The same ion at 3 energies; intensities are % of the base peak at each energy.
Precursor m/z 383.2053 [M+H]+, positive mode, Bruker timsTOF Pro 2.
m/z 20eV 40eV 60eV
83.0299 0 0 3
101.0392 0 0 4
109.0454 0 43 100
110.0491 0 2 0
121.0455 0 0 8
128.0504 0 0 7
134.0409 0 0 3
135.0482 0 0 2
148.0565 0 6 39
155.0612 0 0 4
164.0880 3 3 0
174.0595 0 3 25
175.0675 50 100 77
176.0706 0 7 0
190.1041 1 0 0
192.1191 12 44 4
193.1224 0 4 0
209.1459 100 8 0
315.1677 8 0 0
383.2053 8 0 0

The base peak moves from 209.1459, C12H18FN2+, at the lowest energy to 109.0454, C7H6F+, at the highest.
Top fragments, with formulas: 209.1459 C12H18FN2+, 192.1191 C12H15FN+, 175.0675 C10H8FN2+, 174.0595 C10H7FN2+, 148.0565 C9H7FN+, 109.0454 C7H6F+. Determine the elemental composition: C22H24F2N4. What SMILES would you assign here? Fc1ccc(CN2CCC(NC(c3ccc(F)cc3)c3ncc[nH]3)CC2)cc1.
